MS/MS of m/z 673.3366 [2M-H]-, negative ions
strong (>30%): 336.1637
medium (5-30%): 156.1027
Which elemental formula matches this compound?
C18H27NO3S
Any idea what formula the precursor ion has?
C36H53N2O6S2-
Main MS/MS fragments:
336.1637 C18H26NO3S-, 156.1027 C8H14NO2-
What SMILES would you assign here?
Cc1cc(CCCC(=O)N2CCCC(CCC(=O)O)C2)c(C)s1
Library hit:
3-{1-[4-(2,5-dimethylthiophen-3-yl)butanoyl]piperidin-3-yl}propanoic acid
Which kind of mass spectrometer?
Bruker timsTOF Pro 2
Which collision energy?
stepped 20/40/60 eV
CCS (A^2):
257.9
